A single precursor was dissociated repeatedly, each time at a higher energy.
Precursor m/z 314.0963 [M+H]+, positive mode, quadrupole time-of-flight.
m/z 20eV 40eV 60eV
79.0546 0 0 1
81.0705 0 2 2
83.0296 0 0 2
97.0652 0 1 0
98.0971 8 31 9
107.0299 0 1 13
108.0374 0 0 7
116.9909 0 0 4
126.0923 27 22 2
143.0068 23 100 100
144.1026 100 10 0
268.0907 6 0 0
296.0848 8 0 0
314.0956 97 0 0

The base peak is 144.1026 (C7H14NO2+) when the collision energy is low and 143.0068 (C7H5ClF+) when it is high.
Label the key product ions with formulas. 144.1026 C7H14NO2+; 143.0068 C7H5ClF+; 126.0923 C7H12NO+; 107.0299 C7H4F+; 98.0971 C6H12N+. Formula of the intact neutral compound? C15H17ClFNO3. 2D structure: CC1CCC(C(=O)O)CN1C(=O)Cc1c(F)cccc1Cl.
